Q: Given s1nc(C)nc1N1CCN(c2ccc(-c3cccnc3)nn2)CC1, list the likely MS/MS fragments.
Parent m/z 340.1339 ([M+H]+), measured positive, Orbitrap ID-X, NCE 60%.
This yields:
strong (>30%): 199.0976 [C11H11N4+] 225.1134 [C13H13N4+]
medium (5-30%): 74.0055 78.0335 [C5H4N+] 101.0164 [C3H5N2S+] 104.0491 127.0321 [C5H7N2S+] 142.0430 [C5H8N3S+] 156.0552 [C9H6N3+] 158.0710 [C9H8N3+] 172.0867 173.0821 [C9H9N4+] 197.0819 [C11H9N4+] 267.1353
weak (<5%): 79.0412 [C5H5N+] 131.0600 [C8H7N2+]
